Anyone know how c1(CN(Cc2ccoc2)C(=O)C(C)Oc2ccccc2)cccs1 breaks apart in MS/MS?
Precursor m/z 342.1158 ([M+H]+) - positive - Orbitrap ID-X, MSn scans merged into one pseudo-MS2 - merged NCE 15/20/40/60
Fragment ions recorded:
strong (>30%): 97.010 [C5H5S+]
medium (5-30%): 110.060 [C6H8NO+] 121.065 [C8H9O+] 81.033 [C5H5O+] 177.037 [C10H9OS+] 53.038 [C4H5+] 162.091 [C10H12NO+] 258.112 [C15H16NO3+]
